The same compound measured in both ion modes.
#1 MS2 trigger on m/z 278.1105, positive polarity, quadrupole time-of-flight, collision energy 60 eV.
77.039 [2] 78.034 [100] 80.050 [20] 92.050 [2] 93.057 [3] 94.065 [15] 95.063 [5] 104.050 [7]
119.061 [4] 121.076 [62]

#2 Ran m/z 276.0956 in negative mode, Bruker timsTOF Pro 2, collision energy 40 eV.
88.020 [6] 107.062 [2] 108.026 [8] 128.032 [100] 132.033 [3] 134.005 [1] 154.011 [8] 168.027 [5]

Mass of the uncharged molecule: 277.1032 from 278.1105 as [M+H]+; 277.1029 from 276.0956 as [M-H]-.
1. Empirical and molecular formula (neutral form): C14H13F2N3O
2. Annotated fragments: from the [M+H]+ precursor, 121.076 C7H9N2+, 119.061 C7H7N2+, 80.050 C5H6N+, 78.034 C5H4N+
3. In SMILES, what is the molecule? CN(CC(=O)Nc1cc(F)cc(F)c1)c1ccccn1
